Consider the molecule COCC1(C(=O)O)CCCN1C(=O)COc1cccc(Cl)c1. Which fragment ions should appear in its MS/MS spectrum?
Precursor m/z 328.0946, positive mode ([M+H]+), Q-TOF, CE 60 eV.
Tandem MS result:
Product m/z,Int.,Annotation
141.011,8,C7H6ClO+
124.077,92,C7H10NO+
114.092,17,C6H12NO+
113.016,9,C6H6Cl+
112.077,5,C6H10NO+
111.000,100,C6H4Cl+
96.081,57,C6H10N+
82.065,28,C5H8N+
77.039,22,C6H5+
75.023,18,C6H3+
74.015,4,C6H2+
Collision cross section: 170.7
